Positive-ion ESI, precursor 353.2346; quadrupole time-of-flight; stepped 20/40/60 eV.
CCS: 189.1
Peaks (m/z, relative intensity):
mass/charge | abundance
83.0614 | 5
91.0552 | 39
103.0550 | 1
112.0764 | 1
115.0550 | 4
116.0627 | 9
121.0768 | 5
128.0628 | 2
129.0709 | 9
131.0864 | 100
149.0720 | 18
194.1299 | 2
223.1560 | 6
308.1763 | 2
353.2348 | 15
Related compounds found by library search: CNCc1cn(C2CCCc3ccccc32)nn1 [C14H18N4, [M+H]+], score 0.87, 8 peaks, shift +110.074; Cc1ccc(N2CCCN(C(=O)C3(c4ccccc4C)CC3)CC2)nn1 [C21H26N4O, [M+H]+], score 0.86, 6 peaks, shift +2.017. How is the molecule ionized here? [M+H]+. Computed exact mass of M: 352.2263. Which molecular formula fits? C21H28N4O. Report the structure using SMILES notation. c1ccc(C=C(C)CNCC2CC(=O)N(CC)C2c2nccn2C)cc1.
